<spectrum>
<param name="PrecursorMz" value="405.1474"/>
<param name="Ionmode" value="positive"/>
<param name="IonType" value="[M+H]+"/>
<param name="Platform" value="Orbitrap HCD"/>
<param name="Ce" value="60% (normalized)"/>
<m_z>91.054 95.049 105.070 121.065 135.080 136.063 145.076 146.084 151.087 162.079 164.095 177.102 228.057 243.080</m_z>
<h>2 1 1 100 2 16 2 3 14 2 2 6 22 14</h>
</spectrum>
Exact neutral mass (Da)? 404.1406. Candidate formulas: C10H22F2N8O5S (-0.2 ppm), C20H24N2O5S (-1.2 ppm), C17H22F2N2O7 (+1.5 ppm), C21H25O6P (+3.1 ppm); 79 CHNOPSFCl formulas within 5 ppm. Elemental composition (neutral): C20H24N2O5S. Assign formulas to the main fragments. 243.080 C10H15N2O3S+; 228.057 C9H12N2O3S+; 151.087 C8H11N2O+; 136.063 C7H8N2O+; 121.065 C8H9O+. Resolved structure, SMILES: COc1ccc(CCC(=O)Nc2cc(N3CCCS3(=O)=O)ccc2OC)cc1.
